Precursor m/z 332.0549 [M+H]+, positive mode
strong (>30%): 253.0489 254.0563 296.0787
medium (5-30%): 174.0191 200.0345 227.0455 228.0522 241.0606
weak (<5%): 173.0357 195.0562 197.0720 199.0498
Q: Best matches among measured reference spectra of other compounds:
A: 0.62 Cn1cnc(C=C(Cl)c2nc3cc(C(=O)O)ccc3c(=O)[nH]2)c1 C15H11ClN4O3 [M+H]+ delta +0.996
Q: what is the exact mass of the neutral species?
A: 331.0472
Q: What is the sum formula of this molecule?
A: C14H10ClN5O3
Q: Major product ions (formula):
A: 296.0787 C14H10N5O3+, 200.0345 C11H6NO3+, 174.0191 C9H4NO3+
Q: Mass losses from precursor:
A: ClH (hydrogen chloride) to 296.0787
Q: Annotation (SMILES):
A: Cn1nncc1C=C(Cl)c1nc2cc(C(=O)O)ccc2c(=O)[nH]1
Q: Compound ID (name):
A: 2-[1-chloro-2-(1-methyl-1H-1,2,3-triazol-5-yl)ethenyl]-4-oxo-3,4-dihydroquinazoline-7-carboxylic acid
Q: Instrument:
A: Bruker timsTOF Pro 2
Q: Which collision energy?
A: 40 eV
Q: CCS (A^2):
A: 183.8
